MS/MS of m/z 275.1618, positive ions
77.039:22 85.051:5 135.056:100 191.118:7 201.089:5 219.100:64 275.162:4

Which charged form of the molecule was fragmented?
[M+H]+
What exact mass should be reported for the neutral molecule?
274.1542
Formula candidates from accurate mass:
C13H18N6O (+1.1 ppm), C11H23N4O2P (-4.9 ppm), C7H20F2N6O3 (-7.2 ppm), C15H27ClS (+8.5 ppm), C17H22O3 (-8.6 ppm); 14 CHNOPSFCl formulas within 10 ppm
Formula:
C13H18N6O
Identify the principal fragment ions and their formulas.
219.100 C9H11N6O+, 201.089 C9H9N6+, 191.118 C11H15N2O+, 135.056 C7H7N2O+, 85.051 C2H5N4+
Can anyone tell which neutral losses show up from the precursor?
C4H8 (butene) to 219.100
Write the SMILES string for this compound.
CC(C)(C)n1nc(C(=O)Nc2nnc[nH]2)cc1C1CC1
MS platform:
Bruker timsTOF Pro 2
Collision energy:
stepped 20/40/60 eV
CCS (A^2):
169.0
